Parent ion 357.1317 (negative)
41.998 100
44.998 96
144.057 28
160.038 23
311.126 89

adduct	[M+HCOO]-
formula	C15H16N6O2
fragments	311.126 C15H15N6O2-; 144.057 C8H6N3-; 41.998 CNO-
neutral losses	CH2O2 (formic acid from the adduct) to 311.126
diagnostic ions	41.998 = cyanate
smiles	O=C1NCCN1C(=O)N1CC(n2cc(-c3ccccc3)nn2)C1
instrument	Orbitrap ID-X, MSn scans merged into one pseudo-MS2
collision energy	NCE 15/20/40/60 merged
